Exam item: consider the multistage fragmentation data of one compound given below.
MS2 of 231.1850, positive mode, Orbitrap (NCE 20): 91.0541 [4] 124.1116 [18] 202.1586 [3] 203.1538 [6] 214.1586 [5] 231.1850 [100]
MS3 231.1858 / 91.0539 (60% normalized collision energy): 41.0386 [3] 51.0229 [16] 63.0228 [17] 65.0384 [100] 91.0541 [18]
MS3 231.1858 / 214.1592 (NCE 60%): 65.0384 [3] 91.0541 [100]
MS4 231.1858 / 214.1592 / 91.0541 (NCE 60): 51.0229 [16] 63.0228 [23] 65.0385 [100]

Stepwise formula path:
C15H23N2+, minus C8H16N2 gives C7H7+
C15H23N2+, minus H3N gives C15H20N+, minus C8H13N gives C7H7+
Which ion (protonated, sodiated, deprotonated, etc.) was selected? [M+H]+. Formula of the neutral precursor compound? C15H22N2. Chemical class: Piperidines / Benzylpiperidines. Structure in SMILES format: c1ccc(CN2CCCCC23CCNC3)cc1. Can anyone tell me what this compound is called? 6-benzyl-2,6-diazaspiro[4.5]decane.
